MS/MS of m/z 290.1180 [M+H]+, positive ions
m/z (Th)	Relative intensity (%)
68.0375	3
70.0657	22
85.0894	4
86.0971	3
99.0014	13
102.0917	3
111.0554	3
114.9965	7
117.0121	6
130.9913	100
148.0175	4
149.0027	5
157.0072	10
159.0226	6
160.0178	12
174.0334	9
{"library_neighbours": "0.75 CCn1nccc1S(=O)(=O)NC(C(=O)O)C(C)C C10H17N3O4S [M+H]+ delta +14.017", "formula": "C11H19N3O4S", "precursor_ion": "C11H20N3O4S+", "fragments": "160.0178 C4H6N3O2S+, 157.0072 C5H5N2O2S+, 130.9913 C3H3N2O2S+, 99.0014 C3H3N2S+, 70.0657 C4H8N+", "diagnostic_ions": "86.0971 = leucine/isoleucine immonium", "smiles": "CCn1nccc1S(=O)(=O)NC(CC(C)C)C(=O)O", "name": "2-(1-ethyl-1H-pyrazole-5-sulfonamido)-4-methylpentanoic acid", "instrument": "Bruker timsTOF Pro 2", "collision_energy": "40 eV", "ccs": "164.6"}
